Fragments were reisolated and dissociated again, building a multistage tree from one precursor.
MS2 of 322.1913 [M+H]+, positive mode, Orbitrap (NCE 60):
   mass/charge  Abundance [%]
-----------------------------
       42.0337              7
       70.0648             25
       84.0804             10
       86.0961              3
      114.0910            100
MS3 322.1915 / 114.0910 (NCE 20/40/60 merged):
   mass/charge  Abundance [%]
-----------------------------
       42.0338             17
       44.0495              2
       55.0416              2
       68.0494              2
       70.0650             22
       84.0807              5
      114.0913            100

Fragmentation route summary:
C20H24N3O+, minus C14H12N2 gives C6H12NO+
{"formula": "C20H23N3O", "smiles": "c1ccc(Cc2nc3ccccc3n2CCN2CCOCC2)cc1"}
